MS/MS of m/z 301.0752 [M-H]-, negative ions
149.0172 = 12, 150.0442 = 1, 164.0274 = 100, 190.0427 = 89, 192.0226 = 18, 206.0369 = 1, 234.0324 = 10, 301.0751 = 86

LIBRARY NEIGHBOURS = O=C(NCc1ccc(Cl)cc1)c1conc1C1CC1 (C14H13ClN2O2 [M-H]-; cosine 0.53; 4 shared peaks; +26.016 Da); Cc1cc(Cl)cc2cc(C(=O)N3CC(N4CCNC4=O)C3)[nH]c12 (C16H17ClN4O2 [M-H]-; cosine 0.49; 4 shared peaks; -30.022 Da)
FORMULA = C16H15ClN2O2
FRAGMENTS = 192.0226 C10H7ClNO-; 164.0274 C9H7ClN-; 149.0172 C9H6Cl-
RDBE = 10
SMILES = c1c(C2CC2)noc1C(=O)NC1CCc2cc(Cl)ccc21
INSTRUMENT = Bruker timsTOF Pro 2
COLLISION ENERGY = 20 eV
CCS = 177.7
